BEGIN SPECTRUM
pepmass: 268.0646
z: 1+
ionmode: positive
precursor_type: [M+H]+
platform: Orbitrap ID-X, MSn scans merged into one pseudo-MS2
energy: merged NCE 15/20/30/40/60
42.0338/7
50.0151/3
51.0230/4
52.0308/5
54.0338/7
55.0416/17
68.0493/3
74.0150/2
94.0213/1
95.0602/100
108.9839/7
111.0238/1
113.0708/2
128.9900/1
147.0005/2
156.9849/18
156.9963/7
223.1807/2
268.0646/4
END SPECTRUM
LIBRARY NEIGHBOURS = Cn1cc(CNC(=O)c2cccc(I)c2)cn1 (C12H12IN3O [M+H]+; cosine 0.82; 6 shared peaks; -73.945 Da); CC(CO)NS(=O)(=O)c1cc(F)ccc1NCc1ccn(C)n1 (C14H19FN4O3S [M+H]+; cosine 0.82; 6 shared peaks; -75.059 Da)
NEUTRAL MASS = 267.0575
FORMULA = C12H11ClFN3O
FRAGMENTS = 156.9849 C7H3ClFO+, 108.9839 C6H2Cl+, 95.0602 C5H7N2+, 42.0338 C2H4N+
SMILES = Cn1ccc(CNC(=O)c2ccc(F)cc2Cl)n1
